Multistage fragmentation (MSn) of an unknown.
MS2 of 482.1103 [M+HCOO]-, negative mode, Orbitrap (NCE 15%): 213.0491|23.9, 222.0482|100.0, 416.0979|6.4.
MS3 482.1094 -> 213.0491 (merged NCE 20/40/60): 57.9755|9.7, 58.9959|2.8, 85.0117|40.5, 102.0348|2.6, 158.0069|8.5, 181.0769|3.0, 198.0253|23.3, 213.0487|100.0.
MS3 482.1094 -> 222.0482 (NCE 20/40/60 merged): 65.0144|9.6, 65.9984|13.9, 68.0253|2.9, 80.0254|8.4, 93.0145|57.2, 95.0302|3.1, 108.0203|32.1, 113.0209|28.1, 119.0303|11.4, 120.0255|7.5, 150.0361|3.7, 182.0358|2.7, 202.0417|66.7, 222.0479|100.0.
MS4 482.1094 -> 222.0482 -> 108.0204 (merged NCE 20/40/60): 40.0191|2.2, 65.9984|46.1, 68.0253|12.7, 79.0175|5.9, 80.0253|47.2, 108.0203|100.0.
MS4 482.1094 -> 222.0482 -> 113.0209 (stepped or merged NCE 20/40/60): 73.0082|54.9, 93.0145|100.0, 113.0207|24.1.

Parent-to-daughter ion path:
C23H18F2N5O3S- -(C11H9F2N3O3)-> C12H9N2S-
C23H18F2N5O3S- -(C13H12N2O2S)-> C10H6F2N3O- -(C6H4F2)-> C4H2N3O-
C23H18F2N5O3S- -(C13H12N2O2S)-> C10H6F2N3O- -(C4H3N3O)-> C6H3F2-
FORMULA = C22H17F2N5OS
CLASS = Phenylpropanes
SMILES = CC(c1nc(-c2ccc(C#N)cc2)cs1)C(O)(Cn1cncn1)c1ccc(F)cc1F
NAME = Ravuconazole
